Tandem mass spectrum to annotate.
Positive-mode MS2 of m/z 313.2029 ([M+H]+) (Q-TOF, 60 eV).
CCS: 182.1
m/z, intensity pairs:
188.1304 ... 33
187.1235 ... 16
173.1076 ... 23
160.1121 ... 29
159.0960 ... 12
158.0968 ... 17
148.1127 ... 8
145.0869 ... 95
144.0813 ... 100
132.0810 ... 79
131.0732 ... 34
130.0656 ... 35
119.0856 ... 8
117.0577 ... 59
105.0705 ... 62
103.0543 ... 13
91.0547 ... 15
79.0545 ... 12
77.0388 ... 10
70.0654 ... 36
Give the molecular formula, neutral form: C18H24N4O
Structure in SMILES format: Cc1cccc(N2CCN(Cc3noc(C4CC4)n3)CC2)c1C
